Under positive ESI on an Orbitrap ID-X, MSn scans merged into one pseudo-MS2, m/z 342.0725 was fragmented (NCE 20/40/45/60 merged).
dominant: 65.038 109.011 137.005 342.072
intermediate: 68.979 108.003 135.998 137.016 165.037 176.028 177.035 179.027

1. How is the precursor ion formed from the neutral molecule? [M+H]+
2. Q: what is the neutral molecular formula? C17H15N3OS2
3. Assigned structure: CCSc1ccc(C(=O)Nc2nc(-c3cccnc3)cs2)cc1
